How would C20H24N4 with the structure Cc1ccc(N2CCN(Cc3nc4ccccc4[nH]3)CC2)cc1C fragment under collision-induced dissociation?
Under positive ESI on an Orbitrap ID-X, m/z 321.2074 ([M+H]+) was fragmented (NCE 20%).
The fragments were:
# TALL (above 30% of base peak)
203.155 [C13H19N2+], 321.208 [C20H25N4+]
# MEDIUM (5-30%)
190.147 [C12H18N2+], 191.155 [C12H19N2+]
# SHORT (below 5%)
70.065 [C4H8N+], 131.061 [C8H7N2+], 174.103 [C10H12N3+], 189.139 [C12H17N2+]
